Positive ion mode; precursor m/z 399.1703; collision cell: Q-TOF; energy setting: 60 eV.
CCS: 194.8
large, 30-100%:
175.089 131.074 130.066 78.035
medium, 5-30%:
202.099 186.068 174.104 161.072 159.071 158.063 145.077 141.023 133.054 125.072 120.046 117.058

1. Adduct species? [M+H]+
2. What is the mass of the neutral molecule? 398.1622
3. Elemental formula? C20H23ClN6O
4. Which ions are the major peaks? 145.077 C9H9N2+; 131.074 C9H9N+; 130.066 C9H8N+; 125.072 C6H9N2O+; 78.035 C5H4N+
5. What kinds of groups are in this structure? tertiary amine, pyridine, piperazine, pyrazole, aryl chloride
6. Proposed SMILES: Cc1nn(C)c(Oc2cccnc2)c1CN1CCN(c2ccncc2Cl)CC1
